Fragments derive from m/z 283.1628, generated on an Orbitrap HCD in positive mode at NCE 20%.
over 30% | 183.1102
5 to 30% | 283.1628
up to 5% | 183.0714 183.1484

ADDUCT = [M+Na]+
NEUTRAL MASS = 260.1736
FORMULA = C12H24N2O4
FRAGMENTS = 183.1102 C7H16N2NaO2+
RDBE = 2
SMILES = CON(C)C(=O)C(NC(=O)OC(C)(C)C)C(C)C
